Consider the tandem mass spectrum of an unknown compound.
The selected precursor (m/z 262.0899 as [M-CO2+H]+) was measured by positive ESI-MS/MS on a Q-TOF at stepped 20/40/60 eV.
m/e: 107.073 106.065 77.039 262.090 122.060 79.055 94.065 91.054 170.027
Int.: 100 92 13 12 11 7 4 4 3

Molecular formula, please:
C15H15NO4S
Tentative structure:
Cc1ccc(S(=O)(=O)N(C)c2ccc(C(=O)O)cc2)cc1
